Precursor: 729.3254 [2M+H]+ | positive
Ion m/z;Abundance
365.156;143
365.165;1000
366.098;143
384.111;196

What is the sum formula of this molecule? C22H21FN2O2
Identify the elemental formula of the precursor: C44H43F2N4O4+
MS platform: Bruker timsTOF Pro 2
Energy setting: 20 eV
CCS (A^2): 248.3
